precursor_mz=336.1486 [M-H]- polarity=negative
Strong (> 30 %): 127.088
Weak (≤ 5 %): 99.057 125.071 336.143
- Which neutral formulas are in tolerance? C17H24ClN3O2 (+0.5 ppm), C18H19N5O2 (+5.9 ppm), C13H20ClN9 (+8.5 ppm); 38 CHNOPSFCl formulas within 10 ppm
- Write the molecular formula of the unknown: C17H24ClN3O2
- Assigned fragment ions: 127.088 C6H11N2O-
- Structure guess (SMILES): CNC(=O)C1CCCN1C(=O)NCC(C)(C)c1cccc(Cl)c1
- Which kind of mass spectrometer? Bruker timsTOF Pro 2
- Collision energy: 20 eV
- Collision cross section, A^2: 184.1
